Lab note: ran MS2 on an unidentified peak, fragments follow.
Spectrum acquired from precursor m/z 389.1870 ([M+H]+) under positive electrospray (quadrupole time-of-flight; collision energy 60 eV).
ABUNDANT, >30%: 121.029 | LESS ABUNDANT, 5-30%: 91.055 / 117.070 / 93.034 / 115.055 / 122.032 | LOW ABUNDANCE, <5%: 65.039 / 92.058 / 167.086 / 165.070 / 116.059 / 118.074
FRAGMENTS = 121.029 C7H5O2+, 117.070 C9H9+, 115.055 C9H7+, 93.034 C6H5O+, 91.055 C7H7+
FORMULA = C24H24N2O3
RDBE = 14
GROUPS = amide, benzene ring
NAME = 2-(carbamoylmethoxy)-N-(1,1-diphenylpropan-2-yl)benzamide
SMILES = CC(NC(=O)c1ccccc1OCC(N)=O)C(c1ccccc1)c1ccccc1
